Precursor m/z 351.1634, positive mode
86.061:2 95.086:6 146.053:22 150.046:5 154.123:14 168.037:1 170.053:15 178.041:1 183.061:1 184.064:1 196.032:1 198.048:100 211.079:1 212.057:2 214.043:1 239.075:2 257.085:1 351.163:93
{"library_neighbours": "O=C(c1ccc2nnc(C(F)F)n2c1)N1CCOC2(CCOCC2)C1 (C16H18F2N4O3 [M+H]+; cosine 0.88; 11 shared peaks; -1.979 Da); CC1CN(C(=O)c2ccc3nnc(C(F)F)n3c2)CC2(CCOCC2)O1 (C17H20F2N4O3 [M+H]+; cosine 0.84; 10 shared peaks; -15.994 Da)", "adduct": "[M+H]+", "neutral_mass": "350.1554", "formula": "C17H20F2N4O2", "fragments": "198.048 C8H6F2N3O+; 170.053 C7H6F2N3+; 154.123 C9H16NO+; 150.046 C7H5FN3+; 95.086 C7H11+", "smiles": "O=C(c1ccc2nnc(C(F)F)n2c1)N1CCOCC2(CCCC2)C1", "instrument": "Bruker timsTOF Pro 2", "collision_energy": "40 eV", "ccs": "182.4"}
